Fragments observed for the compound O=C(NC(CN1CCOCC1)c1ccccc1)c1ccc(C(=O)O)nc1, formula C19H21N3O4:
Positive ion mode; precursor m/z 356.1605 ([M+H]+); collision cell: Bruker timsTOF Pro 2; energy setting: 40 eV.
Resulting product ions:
78.035 296 C5H4N+
91.055 50 C7H7+
103.055 112 C8H7+
105.045 87 C6H5N2+
105.070 133 C8H9+
106.029 966 C6H4NO+
122.024 121 C6H4NO2+
123.056 49 C6H7N2O+
134.048 50 C7H6N2O+
150.019 999 C7H4NO3+
190.123 933 C12H16NO+
225.103 546 C14H13N2O+
Ion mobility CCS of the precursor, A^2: 191.8
